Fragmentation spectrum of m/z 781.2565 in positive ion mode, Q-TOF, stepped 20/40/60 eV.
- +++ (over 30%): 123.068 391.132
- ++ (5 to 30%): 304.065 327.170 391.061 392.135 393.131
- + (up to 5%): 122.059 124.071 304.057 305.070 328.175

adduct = [2M+H]+
formula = C19H22N2O5S
precursor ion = C38H45N4O10S2+
smiles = c1cc(NS(=O)(=O)c2cc(C(=O)N3CCOCC3)ccc2C)ccc1OC
name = N-(4-methoxyphenyl)-2-methyl-5-(morpholine-4-carbonyl)benzene-1-sulfonamide
